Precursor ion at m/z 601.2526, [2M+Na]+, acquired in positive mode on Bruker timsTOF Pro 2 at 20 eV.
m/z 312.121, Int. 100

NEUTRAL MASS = 289.1314
FORMULA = C16H19NO4
FRAGMENTS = 312.121 C16H19NNaO4+
